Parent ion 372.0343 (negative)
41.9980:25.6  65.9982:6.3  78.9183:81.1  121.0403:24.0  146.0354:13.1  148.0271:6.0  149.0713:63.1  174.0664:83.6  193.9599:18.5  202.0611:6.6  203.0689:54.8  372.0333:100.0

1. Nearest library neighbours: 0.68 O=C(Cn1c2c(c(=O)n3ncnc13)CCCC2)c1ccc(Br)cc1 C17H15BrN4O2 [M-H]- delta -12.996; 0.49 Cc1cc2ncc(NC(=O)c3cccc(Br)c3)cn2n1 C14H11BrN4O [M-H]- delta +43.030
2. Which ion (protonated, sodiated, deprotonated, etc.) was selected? [M-H]-
3. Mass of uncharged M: 373.0426
4. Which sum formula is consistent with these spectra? C17H16BrN3O2
5. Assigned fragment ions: 203.0689 C10H9N3O2-, 202.0611 C10H8N3O2-, 174.0664 C9H8N3O-, 148.0271 C7H4N2O2-, 146.0354 C7H4N3O-, 78.9183 Br-, 41.9980 CNO-
6. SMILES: O=c1[nH]n2c(=O)c3c([nH]c2c1Cc1cccc(Br)c1)CCCC3
7. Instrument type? Orbitrap ID-X, MSn scans merged into one pseudo-MS2
8. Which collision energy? NCE 20/40/45/60 merged
